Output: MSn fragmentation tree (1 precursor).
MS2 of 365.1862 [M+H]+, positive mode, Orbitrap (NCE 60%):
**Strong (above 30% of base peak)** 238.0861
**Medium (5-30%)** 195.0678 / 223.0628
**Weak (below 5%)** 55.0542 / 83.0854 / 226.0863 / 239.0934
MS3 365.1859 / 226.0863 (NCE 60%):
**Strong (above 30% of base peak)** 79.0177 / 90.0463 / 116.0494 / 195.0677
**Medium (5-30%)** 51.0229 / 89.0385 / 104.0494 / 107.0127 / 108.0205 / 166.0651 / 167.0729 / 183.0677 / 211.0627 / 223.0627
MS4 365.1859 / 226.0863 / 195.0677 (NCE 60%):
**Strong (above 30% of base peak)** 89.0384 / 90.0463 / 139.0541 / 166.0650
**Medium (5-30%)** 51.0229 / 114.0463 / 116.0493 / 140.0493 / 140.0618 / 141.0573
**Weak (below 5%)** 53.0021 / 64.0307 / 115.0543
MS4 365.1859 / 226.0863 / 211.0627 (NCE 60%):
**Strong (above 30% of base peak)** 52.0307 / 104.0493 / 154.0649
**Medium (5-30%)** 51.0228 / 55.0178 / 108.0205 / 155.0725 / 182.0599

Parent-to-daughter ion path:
C22H25N2O3+, minus C8H13NO gives C14H12NO2+, minus CH3O gives C13H9NO+
C22H25N2O3+, minus C8H13NO gives C14H12NO2+, minus CH3 gives C13H9NO2+
1. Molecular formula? C22H24N2O3
2. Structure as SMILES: COc1ccc2oc(-c3ccc(CNC(=O)C4CCCCC4)cc3)nc2c1
3. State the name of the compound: N-[4-(5-methoxy-1,3-benzoxazol-2-yl)benzyl]cyclohexanecarboxamide
